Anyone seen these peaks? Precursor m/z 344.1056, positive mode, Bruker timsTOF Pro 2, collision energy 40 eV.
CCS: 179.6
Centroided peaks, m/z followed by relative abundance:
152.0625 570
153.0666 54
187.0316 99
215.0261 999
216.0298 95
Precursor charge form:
[M+H]+
Molecular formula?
C19H18ClNO3
Predicted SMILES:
O=C(NC(CC1CC1)C(=O)O)c1cc(-c2ccccc2)ccc1Cl
